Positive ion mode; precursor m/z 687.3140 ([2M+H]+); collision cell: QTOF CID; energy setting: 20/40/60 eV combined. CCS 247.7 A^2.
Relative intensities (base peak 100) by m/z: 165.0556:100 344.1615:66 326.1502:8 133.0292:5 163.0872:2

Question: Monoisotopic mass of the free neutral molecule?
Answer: 343.1532
Question: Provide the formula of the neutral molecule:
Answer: C18H21N3O4
Question: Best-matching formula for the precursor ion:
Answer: C36H43N6O8+
Question: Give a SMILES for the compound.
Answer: COc1ccc(CNC(=O)c2ccn(C3CCCC3)n2)cc1C(=O)O
Question: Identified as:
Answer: 5-{[(1-cyclopentyl-1H-pyrazol-3-yl)formamido]methyl}-2-methoxybenzoic acid
